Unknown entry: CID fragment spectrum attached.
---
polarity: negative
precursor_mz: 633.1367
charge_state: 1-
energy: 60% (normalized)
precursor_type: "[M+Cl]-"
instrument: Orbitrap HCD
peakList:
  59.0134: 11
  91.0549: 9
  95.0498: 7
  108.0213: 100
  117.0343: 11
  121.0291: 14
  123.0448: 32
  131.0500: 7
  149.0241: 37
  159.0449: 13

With [M+Cl]- as the ion type, we get M = 633.1367 - 34.9694 = 598.1673.
Candidates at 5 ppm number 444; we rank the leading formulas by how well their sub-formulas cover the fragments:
C27H22N10O7 0.0 ppm, 100%
C31H31FO9S 0.0 ppm, 100%
C25H30F4O12 -0.1 ppm, 100%
C30H30O13 -2.2 ppm, 100%
Equal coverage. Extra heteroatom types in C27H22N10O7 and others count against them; C30H30O13 stands (-2.2 ppm, RDBE 16).
Key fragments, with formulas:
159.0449 C10H7O2-, loss of C20H23ClO11
149.0241 C8H5O3-, loss of C22H25ClO10
123.0448 C7H7O2-, loss of C23H23ClO11
121.0291 C7H5O2-, loss of C23H25ClO11
117.0343 C8H5O-, loss of C22H25ClO12
108.0213 C6H4O2-, loss of C24H26ClO11
59.0134 C2H3O2-, loss of C28H27ClO11; acetate or sugar cross-ring ion
Where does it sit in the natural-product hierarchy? Shikimates and Phenylpropanoids; Phenylethanoids (C6-C2)
The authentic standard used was Jacaglabroside b, C30H30O13, SMILES O=C1C=CC(O)(CC(=O)OCC2OC(OC(=O)CC3(O)C=CC(=O)C=C3)C(OC(=O)Cc3ccccc3)C(O)C2O)C=C1.
